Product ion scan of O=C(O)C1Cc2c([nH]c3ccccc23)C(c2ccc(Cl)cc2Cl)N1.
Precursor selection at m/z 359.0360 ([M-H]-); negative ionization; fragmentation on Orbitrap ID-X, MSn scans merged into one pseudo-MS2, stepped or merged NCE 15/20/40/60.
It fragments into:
92.0504 ... 14 | 116.0505 ... 32 = C8H6N- | 134.0609 ... 66 | 142.0660 ... 30 = C10H8N- | 169.0769 ... 43 = C11H9N2-
198.0226 ... 41 | 252.0577 ... 21 = C16H11ClN- | 277.0528 ... 16 = C17H10ClN2- | 279.0684 ... 100 = C17H12ClN2- | 315.0448 ... 39 = C17H13Cl2N2-
359.0340 ... 45 = C18H13Cl2N2O2-
